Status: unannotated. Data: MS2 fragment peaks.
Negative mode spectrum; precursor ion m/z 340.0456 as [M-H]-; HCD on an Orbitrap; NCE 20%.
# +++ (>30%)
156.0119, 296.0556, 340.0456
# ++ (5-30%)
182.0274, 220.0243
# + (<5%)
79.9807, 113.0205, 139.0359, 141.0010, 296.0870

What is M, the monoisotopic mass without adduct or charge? 341.0533. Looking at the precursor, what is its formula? C15H12F2NO4S-. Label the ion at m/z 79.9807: H2NO2S-. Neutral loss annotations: CO2 (carbon dioxide) to 296.0556. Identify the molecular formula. C15H13F2NO4S. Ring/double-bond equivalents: 9. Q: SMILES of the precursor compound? CC(NS(=O)(=O)c1cccc(C(=O)O)c1)c1cc(F)ccc1F. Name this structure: 3-{[1-(2,5-difluorophenyl)ethyl]sulfamoyl}benzoic acid.
